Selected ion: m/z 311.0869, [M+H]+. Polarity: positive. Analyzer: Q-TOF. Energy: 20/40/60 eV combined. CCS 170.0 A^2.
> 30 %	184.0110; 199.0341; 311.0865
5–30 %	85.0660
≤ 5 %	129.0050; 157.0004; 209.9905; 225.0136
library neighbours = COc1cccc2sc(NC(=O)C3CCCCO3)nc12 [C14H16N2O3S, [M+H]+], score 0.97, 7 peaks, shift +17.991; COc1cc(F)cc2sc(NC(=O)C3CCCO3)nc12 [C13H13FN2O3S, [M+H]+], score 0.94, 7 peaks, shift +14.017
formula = C14H15FN2O3S
precursor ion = C14H16FN2O3S+
fragments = 199.0341 C8H8FN2OS+, 184.0110 C7H5FN2OS+, 85.0660 C5H9O+
rdbe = 8
groups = amide; methoxy; benzene ring; thiazole; aryl fluoride
smiles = COc1cc(F)cc2sc(NC(=O)C3CCCCO3)nc12
